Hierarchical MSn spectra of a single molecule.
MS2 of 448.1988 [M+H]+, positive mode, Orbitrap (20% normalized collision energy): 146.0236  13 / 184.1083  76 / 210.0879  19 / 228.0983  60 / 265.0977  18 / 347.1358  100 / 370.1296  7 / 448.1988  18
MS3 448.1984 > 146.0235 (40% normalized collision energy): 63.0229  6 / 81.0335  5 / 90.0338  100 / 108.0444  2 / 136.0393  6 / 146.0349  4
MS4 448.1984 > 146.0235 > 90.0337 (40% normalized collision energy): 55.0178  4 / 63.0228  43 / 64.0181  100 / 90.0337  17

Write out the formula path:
C24H26N5O4+ -(C16H22N4O2)-> C8H4NO2+ -(C2O2)-> C6H4N+
1. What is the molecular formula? C24H25N5O4
2. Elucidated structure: CN1C(=O)NC2(CCN(C(=O)Nc3cccc(C(=O)N4CCc5ccccc54)c3)CC2)C1=O
